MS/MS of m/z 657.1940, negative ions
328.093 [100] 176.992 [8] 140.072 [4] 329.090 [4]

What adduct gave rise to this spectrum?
[2M-H]-
If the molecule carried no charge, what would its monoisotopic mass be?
329.1010
Formula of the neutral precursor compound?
C14H17F2N3O2S
How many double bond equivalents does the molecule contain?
7
Notes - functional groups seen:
nitrile; thioether; pyrimidine
Structure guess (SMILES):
N#CC1(CCCSc2nc(O)cc(C(F)F)n2)CCOCC1
MS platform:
Bruker timsTOF Pro 2
Which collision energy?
20/40/60 eV combined
Collision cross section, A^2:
246.8
